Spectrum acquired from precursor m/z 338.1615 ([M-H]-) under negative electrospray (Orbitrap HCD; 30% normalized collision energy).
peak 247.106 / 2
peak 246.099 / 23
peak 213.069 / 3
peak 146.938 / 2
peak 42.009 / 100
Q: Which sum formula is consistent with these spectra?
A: C18H21N5O2
Q: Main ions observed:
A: 246.099 C11H12N5O2-
Q: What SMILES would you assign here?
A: CCOc1cc(CNc2nnnn2C)ccc1OCc1ccccc1
